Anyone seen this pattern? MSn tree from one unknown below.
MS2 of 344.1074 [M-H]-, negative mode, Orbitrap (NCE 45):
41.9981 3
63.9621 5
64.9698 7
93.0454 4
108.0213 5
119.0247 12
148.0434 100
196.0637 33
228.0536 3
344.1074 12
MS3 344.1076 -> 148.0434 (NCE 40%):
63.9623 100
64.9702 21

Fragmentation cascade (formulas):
C17H18N3O3S- -(C12H8N2O)-> C5H10NO2S-
formula	C17H19N3O3S
smiles	c1ncccc1NC(=O)c1cccc(S(=O)(=O)N2CCCCC2)c1
name	3-(piperidin-1-ylsulfonyl)-N-(pyridin-3-yl)benzamide
